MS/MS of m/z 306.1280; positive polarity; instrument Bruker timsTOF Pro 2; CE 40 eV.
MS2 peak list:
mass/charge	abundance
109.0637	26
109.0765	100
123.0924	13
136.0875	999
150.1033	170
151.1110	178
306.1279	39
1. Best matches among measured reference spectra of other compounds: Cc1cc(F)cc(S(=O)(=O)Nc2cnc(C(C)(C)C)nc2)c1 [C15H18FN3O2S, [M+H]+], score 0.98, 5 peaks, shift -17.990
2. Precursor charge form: [M+H]+
3. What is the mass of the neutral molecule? 305.1198
4. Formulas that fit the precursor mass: C15H19N3O2S (+3.0 ppm), C13H21FNO4P (+4.9 ppm), C9H19ClF3N5O (-7.5 ppm), C10H17F2N7S (-8.8 ppm); 41 CHNOPSFCl formulas within 10 ppm
5. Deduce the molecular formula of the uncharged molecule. C15H19N3O2S
6. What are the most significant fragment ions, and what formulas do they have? 150.1033 C8H12N3+, 136.0875 C7H10N3+
7. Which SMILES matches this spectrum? c1nc(C(C)(C)C)ncc1NS(=O)(=O)c1cccc(C)c1
